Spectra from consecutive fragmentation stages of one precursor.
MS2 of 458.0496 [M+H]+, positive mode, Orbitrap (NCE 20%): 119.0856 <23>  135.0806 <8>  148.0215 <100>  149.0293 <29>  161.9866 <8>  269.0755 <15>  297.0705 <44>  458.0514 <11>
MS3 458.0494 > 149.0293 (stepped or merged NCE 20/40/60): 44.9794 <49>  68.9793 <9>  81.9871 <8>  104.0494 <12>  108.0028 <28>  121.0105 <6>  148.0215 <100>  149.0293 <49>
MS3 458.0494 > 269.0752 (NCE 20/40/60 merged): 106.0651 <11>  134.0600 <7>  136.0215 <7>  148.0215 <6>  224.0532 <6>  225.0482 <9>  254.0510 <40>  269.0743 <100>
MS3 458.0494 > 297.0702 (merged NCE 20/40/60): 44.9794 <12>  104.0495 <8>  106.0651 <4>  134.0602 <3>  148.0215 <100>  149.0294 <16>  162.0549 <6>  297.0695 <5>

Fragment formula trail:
C22H18Cl2N3O2S+ -(C14H11Cl2N2O2)-> C8H7NS+
C22H18Cl2N3O2S+ -(C7H5Cl2NO)-> C15H13N2OS+
{"formula": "C22H17Cl2N3O2S", "smiles": "Cc1cc(OCc2nc3ccccc3s2)ccc1NC(=O)Nc1ccc(Cl)c(Cl)c1", "name": "diflapolin"}
